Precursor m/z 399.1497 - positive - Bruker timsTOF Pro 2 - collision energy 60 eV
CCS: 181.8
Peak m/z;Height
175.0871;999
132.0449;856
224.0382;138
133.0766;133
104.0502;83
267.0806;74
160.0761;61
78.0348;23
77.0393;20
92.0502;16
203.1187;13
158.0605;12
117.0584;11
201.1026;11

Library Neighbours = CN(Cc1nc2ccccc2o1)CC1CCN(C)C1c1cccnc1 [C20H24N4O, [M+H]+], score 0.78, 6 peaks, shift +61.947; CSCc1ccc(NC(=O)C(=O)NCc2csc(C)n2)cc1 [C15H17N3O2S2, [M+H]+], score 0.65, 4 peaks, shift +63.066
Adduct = [M+H]+
Neutral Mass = 398.1413
Candidate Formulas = C20H28ClO4P (+2.6 ppm), C20H22N4O3S (+2.9 ppm), C16H28ClFN2O4S (-4.5 ppm); 146 CHNOPSFCl formulas within 10 ppm
Formula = C20H22N4O3S
Fragments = 224.0382 C10H10NO3S+; 175.0871 C10H11N2O+; 132.0449 C8H6NO+
Name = 4-(1,1-dioxo-1lambda6,2-thiazolidin-2-yl)-N-[2-(2-methyl-1H-1,3-benzodiazol-1-yl)ethyl]benzamide
Smiles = Cc1nc2ccccc2n1CCNC(=O)c1ccc(N2CCCS2(=O)=O)cc1
